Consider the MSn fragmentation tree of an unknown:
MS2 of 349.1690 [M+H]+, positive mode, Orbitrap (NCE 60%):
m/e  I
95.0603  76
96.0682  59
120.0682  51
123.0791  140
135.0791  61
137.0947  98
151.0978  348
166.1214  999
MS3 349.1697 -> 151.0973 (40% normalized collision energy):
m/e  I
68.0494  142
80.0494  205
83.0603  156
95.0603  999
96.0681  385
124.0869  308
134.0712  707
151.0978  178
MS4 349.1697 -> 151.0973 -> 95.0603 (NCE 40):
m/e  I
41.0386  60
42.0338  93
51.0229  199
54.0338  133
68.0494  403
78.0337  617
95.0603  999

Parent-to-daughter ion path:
C17H25N4O2S+ -(C10H14O2S)-> C7H11N4+ -(C2H4N2)-> C5H7N2+
Formula: C17H24N4O2S
Smiles: Cc1cc(C)c(S(=O)(=O)Nc2c(C)nc(N(C)C)nc2C)cc1C
